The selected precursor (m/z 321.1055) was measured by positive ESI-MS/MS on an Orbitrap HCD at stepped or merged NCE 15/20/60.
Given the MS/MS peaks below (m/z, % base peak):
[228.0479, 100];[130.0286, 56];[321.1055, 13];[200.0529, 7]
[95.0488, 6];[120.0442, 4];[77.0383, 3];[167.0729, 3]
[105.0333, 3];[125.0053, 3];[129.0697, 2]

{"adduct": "[M+H]+", "precursor_ion": "C19H17N2OS+", "fragments": "228.0479 C13H10NOS+, 200.0529 C12H10NS+, 130.0286 C8H4NO+", "diagnostic_ions": "105.0333 = benzoyl; 77.0383 = phenyl", "formula": "C19H16N2OS", "rdbe": "13", "smiles": "Cc1ccc(C2Nc3ccccc3C(=O)N2c2ccccc2)s1"}
